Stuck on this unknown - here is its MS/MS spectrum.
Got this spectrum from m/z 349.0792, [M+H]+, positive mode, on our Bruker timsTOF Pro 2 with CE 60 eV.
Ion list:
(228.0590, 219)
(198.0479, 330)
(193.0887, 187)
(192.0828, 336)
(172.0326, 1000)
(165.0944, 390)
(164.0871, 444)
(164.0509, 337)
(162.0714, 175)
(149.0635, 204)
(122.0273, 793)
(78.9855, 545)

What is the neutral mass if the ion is [M+H]+? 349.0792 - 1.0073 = 348.0719 Da.
Elemental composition C14H18ClFN2O3S (+2.5 ppm, RDBE 6), picked from 119 formulas within 10 ppm.
Observed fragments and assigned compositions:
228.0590 C11H12ClFNO+, loss of C3H7NO2S
198.0479 C10H10ClFN+, loss of C4H9NO3S
192.0828 C11H11FNO+, loss of C3H8ClNO2S
172.0326 C8H8ClFN+, loss of C6H11NO3S
164.0871 C10H11FN+, loss of C4H8ClNO3S
164.0509 C9H7FNO+, loss of C5H12ClNO2S
162.0714 C10H9FN+, loss of C4H10ClNO3S
122.0273 C3H8NO2S+, loss of C11H11ClFNO
78.9855 CH3O2S+, loss of C13H16ClFN2O
Likely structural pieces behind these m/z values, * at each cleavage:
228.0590 *C(=O)N1CCCc2c(C)c(F)cc(Cl)c21
198.0479 *N1CCCc2c(C)c(F)cc(Cl)c21
192.0828 *C(=O)N1CCCc2c(C)c(F)cc(*)c21
164.0871 *c1cc(F)c(C)c2c1N(*)CCC2
Conclusion: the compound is Cc1c(F)cc(Cl)c2c1CCCN2C(=O)CN(C)S(C)(=O)=O, formula C14H18ClFN2O3S.
